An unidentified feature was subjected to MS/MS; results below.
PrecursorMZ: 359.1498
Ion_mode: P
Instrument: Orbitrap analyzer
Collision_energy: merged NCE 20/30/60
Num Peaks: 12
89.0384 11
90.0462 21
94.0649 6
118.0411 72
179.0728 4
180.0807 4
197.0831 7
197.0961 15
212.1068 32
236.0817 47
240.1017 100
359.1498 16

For [M+H]+ the neutral molecule weighs 359.1498 - 1.0073 = 358.1425.
5 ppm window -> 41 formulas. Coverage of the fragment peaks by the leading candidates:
C11H16F2N10O2 -0.1 ppm, 100%
C16H19ClN8 +1.1 ppm, 100%
C21H18N4O2 -1.3 ppm, 100%
Fragment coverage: C21H18N4O2 equals C16H19ClN8. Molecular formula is C21H18N4O2 (-1.3 ppm, RDBE 15).
Identify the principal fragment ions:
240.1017 C15H14NO2+, loss of C6H5N3
236.0817 C14H10N3O+, loss of C7H9NO
212.1068 C14H14NO+, loss of C7H5N3O
90.0462 C7H6+, loss of C14H13N4O2
89.0384 C7H5+, loss of C14H14N4O2
What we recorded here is 4-(1H-1,2,3-benzotriazol-1-ylmethyl)-N-(2-methoxyphenyl)benzamide, with formula C21H18N4O2 and SMILES COc1ccccc1NC(=O)c1ccc(Cn2nnc3ccccc32)cc1.
